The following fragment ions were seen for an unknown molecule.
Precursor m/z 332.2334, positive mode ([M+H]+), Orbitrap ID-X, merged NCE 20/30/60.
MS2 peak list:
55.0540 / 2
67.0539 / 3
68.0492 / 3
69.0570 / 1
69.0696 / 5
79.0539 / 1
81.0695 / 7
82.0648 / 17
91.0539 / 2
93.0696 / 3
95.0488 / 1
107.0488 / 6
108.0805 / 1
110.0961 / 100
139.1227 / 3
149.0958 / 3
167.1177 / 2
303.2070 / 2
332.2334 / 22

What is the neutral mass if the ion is [M+H]+? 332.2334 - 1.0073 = 331.2261 Da.
At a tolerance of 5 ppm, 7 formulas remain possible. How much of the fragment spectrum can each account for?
C19H29N3O2 +0.4 ppm, 100%
C12H29N9S -1.6 ppm, 92%
C16H30FN3O3 -3.0 ppm, 93%
With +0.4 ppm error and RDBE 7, C19H29N3O2 fits the fragments better than the alternatives.
Diagnostic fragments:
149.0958 C10H13O+, loss of C9H17N3O
110.0961 C7H12N+, loss of C12H18N2O2
107.0488 C7H7O+, loss of C12H23N3O
82.0648 C5H8N+, loss of C14H22N2O2
81.0695 C6H9+, loss of C13H21N3O2
69.0696 C5H9+, loss of C14H21N3O2
Answer: C19H29N3O2, CC(C)Oc1cccc(CNC(=O)CNC2CCNC23CCC3)c1
